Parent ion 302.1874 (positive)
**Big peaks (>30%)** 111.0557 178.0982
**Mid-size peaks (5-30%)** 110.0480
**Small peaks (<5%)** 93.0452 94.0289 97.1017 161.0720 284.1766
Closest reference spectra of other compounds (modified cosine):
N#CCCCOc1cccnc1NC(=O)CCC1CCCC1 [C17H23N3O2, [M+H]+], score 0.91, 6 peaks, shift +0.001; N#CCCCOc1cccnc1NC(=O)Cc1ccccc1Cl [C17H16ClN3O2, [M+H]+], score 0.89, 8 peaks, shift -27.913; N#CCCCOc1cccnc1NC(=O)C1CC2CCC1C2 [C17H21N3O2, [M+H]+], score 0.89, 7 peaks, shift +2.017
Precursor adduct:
[M+H]+
Write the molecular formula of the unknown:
C17H23N3O2
Determine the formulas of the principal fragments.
178.0982 C9H12N3O+; 161.0720 C9H9N2O+; 111.0557 C5H7N2O+; 110.0480 C5H6N2O+; 97.1017 C7H13+
Q: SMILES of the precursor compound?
N#CCCCOc1cccnc1NC(=O)CC1CCCCC1
Instrument:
Bruker timsTOF Pro 2
Energy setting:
40 eV
CCS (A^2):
175.6
